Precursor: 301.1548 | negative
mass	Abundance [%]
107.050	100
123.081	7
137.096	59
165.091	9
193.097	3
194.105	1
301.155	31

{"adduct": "[M-H]-", "formula": "C17H22N2O3", "fragments": "123.081 C8H11O-; 107.050 C7H7O-", "rdbe": "8", "smiles": "Cc1ccccc1OCC(=O)NN=C1CC(=O)CC(C)(C)C1", "instrument": "Orbitrap ID-X", "collision_energy": "20% (normalized)"}
